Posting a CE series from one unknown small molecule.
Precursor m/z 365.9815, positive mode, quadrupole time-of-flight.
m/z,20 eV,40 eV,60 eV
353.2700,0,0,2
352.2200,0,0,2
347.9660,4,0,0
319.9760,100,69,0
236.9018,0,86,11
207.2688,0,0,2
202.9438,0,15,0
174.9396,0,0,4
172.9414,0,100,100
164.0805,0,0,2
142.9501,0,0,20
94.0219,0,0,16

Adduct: [M+H]+
Fragments: 319.9760 C11H12BrFNO2S+, 236.9018 C6H3BrFO2S+, 94.0219 C6H3F+
Formula: C12H13BrFNO4S
Smiles: O=C(O)C1CCCN(S(=O)(=O)c2cccc(Br)c2F)C1
Name: 1-(3-bromo-2-fluorobenzenesulfonyl)piperidine-3-carboxylic acid
